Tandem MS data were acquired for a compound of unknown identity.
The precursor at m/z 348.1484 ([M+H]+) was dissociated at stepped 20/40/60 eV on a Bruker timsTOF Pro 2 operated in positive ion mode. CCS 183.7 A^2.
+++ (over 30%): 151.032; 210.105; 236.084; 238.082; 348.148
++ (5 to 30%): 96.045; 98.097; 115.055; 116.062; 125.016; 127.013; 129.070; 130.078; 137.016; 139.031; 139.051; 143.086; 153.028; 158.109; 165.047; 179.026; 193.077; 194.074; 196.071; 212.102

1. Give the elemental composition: C18H22ClN3O2
2. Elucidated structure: Cc1cc(CNC(=O)N2CCC(C)(c3ccc(Cl)cc3)CC2)on1
